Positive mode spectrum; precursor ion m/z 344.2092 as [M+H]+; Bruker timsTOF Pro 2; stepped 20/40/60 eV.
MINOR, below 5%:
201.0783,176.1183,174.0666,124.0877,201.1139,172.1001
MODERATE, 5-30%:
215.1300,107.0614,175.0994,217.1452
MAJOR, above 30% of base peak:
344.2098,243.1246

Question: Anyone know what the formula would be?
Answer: C18H25N5O2
Question: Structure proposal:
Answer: Cc1cc(C)nc(-n2cc(C(=O)NC3CCCOC3)c(C(C)C)n2)n1
Question: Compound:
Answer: 1-(4,6-dimethylpyrimidin-2-yl)-N-(oxan-3-yl)-3-(propan-2-yl)-1H-pyrazole-4-carboxamide
